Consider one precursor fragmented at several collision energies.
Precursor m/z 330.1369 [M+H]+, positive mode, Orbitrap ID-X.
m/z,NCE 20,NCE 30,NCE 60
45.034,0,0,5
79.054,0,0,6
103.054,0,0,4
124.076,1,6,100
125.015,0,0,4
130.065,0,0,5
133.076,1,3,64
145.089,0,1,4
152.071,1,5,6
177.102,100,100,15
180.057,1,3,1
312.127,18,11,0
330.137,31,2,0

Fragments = 312.127 C18H19ClN3+, 177.102 C10H13N2O+, 133.076 C8H9N2+
Formula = C18H20ClN3O
Smiles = CCc1ccnc(C(=O)N2CCNC(c3ccc(Cl)cc3)C2)c1
